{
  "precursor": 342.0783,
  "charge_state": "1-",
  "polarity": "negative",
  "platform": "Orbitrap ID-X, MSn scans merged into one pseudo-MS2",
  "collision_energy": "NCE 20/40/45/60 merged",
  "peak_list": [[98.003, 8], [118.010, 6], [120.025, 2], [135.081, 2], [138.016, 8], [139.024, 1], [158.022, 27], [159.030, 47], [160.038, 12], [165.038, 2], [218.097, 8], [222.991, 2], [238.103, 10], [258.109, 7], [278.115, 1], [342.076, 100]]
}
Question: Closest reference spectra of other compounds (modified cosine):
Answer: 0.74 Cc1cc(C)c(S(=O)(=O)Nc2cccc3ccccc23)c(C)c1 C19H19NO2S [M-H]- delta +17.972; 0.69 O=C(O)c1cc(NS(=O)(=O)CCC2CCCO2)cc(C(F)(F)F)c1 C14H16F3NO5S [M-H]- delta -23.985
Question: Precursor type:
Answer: [M-H]-
Question: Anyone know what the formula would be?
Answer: C16H16F3NO2S
Question: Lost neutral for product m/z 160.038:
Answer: C9H10O2S
Question: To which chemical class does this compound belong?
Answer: Benzene and substituted derivatives / Sulfanilides
Question: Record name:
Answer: m-3M3FBS
Question: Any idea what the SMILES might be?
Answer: Cc1cc(C)c(S(=O)(=O)Nc2cccc(C(F)(F)F)c2)c(C)c1
